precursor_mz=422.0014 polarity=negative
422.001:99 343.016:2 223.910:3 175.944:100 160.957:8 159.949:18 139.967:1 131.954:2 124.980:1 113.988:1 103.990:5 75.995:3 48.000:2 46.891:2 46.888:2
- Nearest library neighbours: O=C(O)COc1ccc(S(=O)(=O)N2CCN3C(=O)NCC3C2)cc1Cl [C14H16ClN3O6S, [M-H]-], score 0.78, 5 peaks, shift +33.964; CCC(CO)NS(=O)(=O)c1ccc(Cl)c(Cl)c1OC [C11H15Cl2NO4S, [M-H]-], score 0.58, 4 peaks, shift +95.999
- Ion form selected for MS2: [M-H]-
- Formula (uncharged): C19H15Cl2NO4S
- Interpreted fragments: 223.910 C6H2Cl2O3S-; 160.957 C6H3Cl2O-
- Class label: Biphenyls and derivatives
- What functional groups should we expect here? phenol; methoxy; aniline nitrogen; sulfonamide; benzene ring; aryl chloride
- Connectivity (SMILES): COc1ccc(-c2ccccc2)cc1NS(=O)(=O)c1cc(Cl)cc(Cl)c1O
- Instrument: Orbitrap ID-X, MSn scans merged into one pseudo-MS2
- Collision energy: merged NCE 20/40/45/60
